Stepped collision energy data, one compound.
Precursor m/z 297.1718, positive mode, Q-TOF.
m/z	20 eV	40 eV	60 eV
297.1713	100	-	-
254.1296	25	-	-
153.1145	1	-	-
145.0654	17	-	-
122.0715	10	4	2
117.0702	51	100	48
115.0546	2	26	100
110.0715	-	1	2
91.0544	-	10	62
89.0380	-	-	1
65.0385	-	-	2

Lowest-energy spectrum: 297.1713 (C17H21N4O+) on top. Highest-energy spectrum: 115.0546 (C9H7+) on top.
- Ionized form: [M+H]+
- Which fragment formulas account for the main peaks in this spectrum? 254.1296 C15H16N3O+; 145.0654 C10H9O+; 122.0715 C6H8N3+; 117.0702 C9H9+; 115.0546 C9H7+; 91.0544 C7H7+
- Give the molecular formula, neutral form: C17H20N4O
- What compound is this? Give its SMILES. CN(Cc1nnc2n1CCC2)C(=O)C1(c2ccccc2)CC1
- Identity: N-methyl-1-phenyl-N-({5H,6H,7H-pyrrolo[2,1-c][1,2,4]triazol-3-yl}methyl)cyclopropane-1-carboxamide
